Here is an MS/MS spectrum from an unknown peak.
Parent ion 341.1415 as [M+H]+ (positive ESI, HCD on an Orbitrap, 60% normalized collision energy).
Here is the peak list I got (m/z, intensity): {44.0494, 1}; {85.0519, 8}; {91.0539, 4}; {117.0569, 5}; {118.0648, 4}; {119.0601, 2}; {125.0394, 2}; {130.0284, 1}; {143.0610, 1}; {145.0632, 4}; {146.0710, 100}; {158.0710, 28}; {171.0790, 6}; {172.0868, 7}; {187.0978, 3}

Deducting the [M+H]+ adduct from the precursor gives 341.1415 - 1.0073 = 340.1342 Da.
31 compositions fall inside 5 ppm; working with C18H17FN4O2 (+2.0 ppm; RDBE 12).
Key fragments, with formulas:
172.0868 C10H10N3+, loss of C8H8FNO2
171.0790 C10H9N3+, loss of C8H9FNO2
158.0710 C9H8N3+, loss of C9H10FNO2
146.0710 C8H8N3+, loss of C10H10FNO2
118.0648 C8H8N+, loss of C10H10FN3O2
Structural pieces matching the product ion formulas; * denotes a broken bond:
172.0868 *CCn1cc(-c2ccncc2)cn1
171.0790 *CCn1cc(-c2ccncc2)cn1
158.0710 *Cn1cc(-c2ccncc2)cn1
146.0710 *n1cc(-c2ccncc2)cn1
Our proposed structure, O=C(COc1ccc(F)cc1)NCCn1cc(-c2ccncc2)cn1, matches the formula C18H17FN4O2.
